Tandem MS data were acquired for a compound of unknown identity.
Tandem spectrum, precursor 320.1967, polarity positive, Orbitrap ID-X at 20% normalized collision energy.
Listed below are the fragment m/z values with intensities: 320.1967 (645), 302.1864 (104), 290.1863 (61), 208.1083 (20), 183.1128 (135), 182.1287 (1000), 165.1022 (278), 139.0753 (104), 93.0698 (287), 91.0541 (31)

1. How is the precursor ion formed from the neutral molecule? [M+H]+
2. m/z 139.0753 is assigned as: C8H11O2+
3. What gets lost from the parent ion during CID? H2O (water) to 302.1864; CH2O (formaldehyde) to 290.1863
4. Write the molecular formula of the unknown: C17H25N3O3
5. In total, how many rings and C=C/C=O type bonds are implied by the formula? 7
6. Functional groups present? amide
7. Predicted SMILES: C1C(C(=O)NCc2c(CC)c(CC)n[nH]c2=O)C12CCOCC2
